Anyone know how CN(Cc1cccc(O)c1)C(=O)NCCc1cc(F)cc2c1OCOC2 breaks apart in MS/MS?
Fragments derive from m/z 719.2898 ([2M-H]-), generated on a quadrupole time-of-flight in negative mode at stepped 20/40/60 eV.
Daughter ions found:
136.0790 6
148.0772 3 C9H10NO-
179.0825 9 C9H11N2O2-
191.0821 4 C10H11N2O2-
359.1417 100 C19H20FN2O4-
CCS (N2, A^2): 253.8
